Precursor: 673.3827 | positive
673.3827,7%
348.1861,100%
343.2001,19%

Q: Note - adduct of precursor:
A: [2M+Na]+
Q: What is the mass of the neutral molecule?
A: 325.1966
Q: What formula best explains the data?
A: C17H25F2N3O
Q: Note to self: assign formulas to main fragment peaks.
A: 348.1861 C17H25F2N3NaO+
Q: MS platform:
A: Bruker timsTOF Pro 2
Q: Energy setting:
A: 20 eV
Q: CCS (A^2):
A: 259.1
